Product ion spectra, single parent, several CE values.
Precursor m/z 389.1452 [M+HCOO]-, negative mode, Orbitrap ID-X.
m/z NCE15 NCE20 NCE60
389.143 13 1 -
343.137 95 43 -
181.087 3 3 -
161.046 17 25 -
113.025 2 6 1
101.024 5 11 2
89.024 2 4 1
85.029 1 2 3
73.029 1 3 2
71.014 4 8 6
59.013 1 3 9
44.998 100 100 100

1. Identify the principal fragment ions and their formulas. 161.046 C6H9O5-, 101.024 C4H5O3-, 44.998 CHO2-
2. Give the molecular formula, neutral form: C16H24O8
3. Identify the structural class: Organic oxygen compounds > Organooxygen compounds > Carbohydrates and carbohydrate conjugates
4. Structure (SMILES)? COc1ccc(C(O)C(C)OC2OC(CO)C(O)C(O)C2O)cc1
5. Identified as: (-)-erythro-Anethole glycol 2-glucoside
